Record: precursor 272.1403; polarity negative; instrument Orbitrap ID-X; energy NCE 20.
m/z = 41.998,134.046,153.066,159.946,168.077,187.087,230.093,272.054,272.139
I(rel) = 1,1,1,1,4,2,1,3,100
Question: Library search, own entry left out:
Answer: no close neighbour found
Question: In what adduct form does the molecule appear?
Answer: [M-H]-
Question: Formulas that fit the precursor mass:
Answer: C15H19N3O2 (-0.6 ppm), C12H23ClF3N (+1.7 ppm), C8H19N9S (-3.1 ppm), C12H20FN3O3 (-4.7 ppm); 8 CHNOPSFCl formulas within 5 ppm
Question: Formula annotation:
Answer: C15H19N3O2
Question: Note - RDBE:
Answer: 8
Question: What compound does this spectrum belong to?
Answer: Mavacamten
Question: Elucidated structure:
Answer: CC(Nc1cc(=O)n(C(C)C)c(=O)[nH]1)c1ccccc1
